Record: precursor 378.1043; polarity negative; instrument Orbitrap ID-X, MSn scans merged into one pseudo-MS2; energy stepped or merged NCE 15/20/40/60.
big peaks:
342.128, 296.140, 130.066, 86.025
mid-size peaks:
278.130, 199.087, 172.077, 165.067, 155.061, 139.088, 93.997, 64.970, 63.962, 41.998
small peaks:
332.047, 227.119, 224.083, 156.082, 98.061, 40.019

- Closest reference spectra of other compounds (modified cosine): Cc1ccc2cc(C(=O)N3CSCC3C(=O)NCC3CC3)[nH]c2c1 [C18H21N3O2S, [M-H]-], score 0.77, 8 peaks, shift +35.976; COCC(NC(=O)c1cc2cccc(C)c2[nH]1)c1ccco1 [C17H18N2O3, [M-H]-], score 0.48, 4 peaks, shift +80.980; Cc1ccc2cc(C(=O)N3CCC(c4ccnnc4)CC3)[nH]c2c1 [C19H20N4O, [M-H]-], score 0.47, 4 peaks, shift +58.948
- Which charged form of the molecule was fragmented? [M+Cl]-
- Monoisotopic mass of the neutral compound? 343.1354
- Which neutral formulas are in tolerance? C13H22ClN7S (+0.9 ppm), C18H21N3O2S (-1.6 ppm), C11H18FN9OS (+2.9 ppm), C11H21N9S2 (-3.6 ppm), C9H20F2N7O3P (+4.6 ppm); 30 CHNOPSFCl formulas within 5 ppm
- Composition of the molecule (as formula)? C18H21N3O2S
- Peak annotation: 342.128 C18H20N3O2S-; 296.140 C17H18N3O2-; 130.066 C9H8N-
- Anyone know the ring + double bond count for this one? 10
- Functional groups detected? amide; thioether; benzene ring; indole
- Deduced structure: Cc1cccc2cc(C(=O)N3CSCC3C(=O)NCC3CC3)[nH]c12
